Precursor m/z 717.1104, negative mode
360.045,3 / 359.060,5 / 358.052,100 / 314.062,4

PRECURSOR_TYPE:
[2M-H]-
Neutral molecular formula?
C15H18ClNO5S
Ring/double-bond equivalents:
7
Which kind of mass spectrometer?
Bruker timsTOF Pro 2
Collision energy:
20 eV
Collision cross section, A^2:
251.3
